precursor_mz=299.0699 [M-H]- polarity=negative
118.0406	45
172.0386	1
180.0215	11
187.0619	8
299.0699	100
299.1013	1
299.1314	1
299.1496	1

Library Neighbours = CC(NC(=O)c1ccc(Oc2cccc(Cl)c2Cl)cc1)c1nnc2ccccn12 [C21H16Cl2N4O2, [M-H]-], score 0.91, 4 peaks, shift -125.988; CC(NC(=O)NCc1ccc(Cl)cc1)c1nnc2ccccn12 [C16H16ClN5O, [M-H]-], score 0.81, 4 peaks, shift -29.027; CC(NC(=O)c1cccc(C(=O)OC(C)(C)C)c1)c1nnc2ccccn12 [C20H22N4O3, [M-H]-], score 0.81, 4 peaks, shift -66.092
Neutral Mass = 300.0778
Formula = C15H13ClN4O
Groups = amide, benzene ring, pyridine, aryl chloride
Smiles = C(C)(NC(=O)c1ccc(Cl)cc1)c1nnc2ccccn12
Instrument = Orbitrap ID-X
Collision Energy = NCE 20%
